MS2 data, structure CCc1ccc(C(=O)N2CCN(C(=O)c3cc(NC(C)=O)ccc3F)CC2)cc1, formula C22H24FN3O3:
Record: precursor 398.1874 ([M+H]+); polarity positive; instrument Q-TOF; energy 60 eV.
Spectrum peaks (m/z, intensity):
Abundant (> 30 %) at m/z 105.070 [C8H9+],133.065 [C9H9O+].
Less abundant (5–30 %) at m/z 77.039 [C6H5+],79.055 [C6H7+],103.055 [C8H7+],110.040 [C6H5FN+],138.036 [C7H5FNO+],180.046 [C9H7FNO2+].
